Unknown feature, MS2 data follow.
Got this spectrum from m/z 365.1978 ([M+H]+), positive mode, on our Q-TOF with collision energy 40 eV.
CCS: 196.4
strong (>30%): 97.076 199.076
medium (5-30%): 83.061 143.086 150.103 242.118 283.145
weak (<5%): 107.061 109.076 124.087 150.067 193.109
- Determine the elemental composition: C21H24N4O2
- Functional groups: amide, secondary amine, benzene ring, piperazine, furan, imidazole
- What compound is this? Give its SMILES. c1(C(=O)N2CCNCC2c2nccn2C)ccc(-c2ccc(CC)cc2)o1
